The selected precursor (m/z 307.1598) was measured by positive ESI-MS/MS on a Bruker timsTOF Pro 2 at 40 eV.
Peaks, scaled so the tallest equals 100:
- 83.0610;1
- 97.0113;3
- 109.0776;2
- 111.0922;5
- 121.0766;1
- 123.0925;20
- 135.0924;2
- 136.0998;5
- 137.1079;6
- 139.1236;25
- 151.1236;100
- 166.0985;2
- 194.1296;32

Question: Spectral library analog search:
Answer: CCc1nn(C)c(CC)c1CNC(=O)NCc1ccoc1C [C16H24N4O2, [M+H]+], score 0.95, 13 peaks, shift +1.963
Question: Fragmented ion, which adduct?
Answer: [M+H]+
Question: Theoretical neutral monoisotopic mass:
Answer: 306.1514
Question: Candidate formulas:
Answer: C13H27N2O2PS (-1.8 ppm), C15H22N4OS (+3.6 ppm), C17H20F2N2O (-6.0 ppm), C10H22F4N4S (+7.8 ppm), C19H24ClF (-8.3 ppm); 27 CHNOPSFCl formulas within 10 ppm
Question: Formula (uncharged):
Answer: C15H22N4OS
Question: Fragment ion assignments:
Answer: 194.1296 C10H16N3O+; 151.1236 C9H15N2+; 139.1236 C8H15N2+
Question: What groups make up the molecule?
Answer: urea, thiophene, pyrazole
Question: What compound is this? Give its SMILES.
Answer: C(C)c1nn(C)c(CC)c1CNC(=O)NCc1cccs1
Question: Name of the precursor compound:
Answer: 3-[(3,5-diethyl-1-methyl-1H-pyrazol-4-yl)methyl]-1-[(thiophen-2-yl)methyl]urea
